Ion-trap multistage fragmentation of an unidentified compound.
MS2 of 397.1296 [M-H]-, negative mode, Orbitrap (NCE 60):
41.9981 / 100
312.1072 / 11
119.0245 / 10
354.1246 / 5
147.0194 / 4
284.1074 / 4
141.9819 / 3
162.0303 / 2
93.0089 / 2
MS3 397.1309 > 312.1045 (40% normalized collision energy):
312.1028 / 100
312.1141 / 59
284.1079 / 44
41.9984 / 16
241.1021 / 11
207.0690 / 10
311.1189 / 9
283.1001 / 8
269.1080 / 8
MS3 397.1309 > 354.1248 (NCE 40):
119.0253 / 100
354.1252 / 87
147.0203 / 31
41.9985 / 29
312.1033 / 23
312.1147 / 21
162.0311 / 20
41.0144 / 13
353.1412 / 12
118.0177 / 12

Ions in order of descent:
C23H17N4O3- -(CHNO)-> C22H16N3O2-
1. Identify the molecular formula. C23H18N4O3
2. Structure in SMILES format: O=C(c1cnc2[nH]c(=O)[nH]c(=O)c2c1)N1Cc2ccccc2C(c2ccccc2)C1
